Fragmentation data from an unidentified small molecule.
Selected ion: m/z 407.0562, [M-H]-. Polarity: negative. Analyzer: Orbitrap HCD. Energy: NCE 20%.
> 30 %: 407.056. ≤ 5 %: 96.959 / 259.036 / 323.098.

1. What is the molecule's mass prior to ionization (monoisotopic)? 408.0636
2. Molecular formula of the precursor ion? C18H19N2O3S3-
3. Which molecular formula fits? C18H20N2O3S3
4. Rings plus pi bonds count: 10
5. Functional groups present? amide, aniline nitrogen, sulfonamide, thioether, benzene ring, thiophene
6. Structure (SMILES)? S(C)c1ccccc1NS(=O)(=O)c1cc2c(s1)CCN(C(=O)C1CC1)C2
7. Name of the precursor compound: 5-CYCLOPROPANECARBONYL-N-[2-(METHYLSULFANYL)PHENYL]-4H,5H,6H,7H-THIENO[3,2-C]PYRIDINE-2-SULFONAMIDE
